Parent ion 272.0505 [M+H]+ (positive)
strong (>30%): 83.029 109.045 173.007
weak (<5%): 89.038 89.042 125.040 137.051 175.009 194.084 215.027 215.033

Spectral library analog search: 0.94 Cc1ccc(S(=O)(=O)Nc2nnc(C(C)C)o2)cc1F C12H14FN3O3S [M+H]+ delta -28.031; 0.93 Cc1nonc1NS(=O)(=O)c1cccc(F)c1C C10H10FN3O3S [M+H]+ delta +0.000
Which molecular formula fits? C10H10FN3O3S
Product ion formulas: 173.007 C7H6FO2S+, 109.045 C7H6F+, 89.038 C7H5+
Functional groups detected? sulfonamide, benzene ring, aryl fluoride
Candidate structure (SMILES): Cc1cc(F)ccc1S(=O)(=O)Nc1nonc1C
Instrument: Bruker timsTOF Pro 2
Collision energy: stepped 20/40/60 eV
Collision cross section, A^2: 154.0
